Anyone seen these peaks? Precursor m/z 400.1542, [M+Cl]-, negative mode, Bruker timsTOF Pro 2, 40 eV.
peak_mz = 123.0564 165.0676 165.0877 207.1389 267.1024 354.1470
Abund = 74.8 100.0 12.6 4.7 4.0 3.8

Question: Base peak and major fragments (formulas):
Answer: 165.0676 C8H9N2O2-; 123.0564 C6H7N2O-
Question: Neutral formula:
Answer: C20H23N5O2
Question: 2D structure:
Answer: c1(OC2CCN(Cc3cccc4cn[nH]c34)C2)ccnc(CNC(C)=O)c1
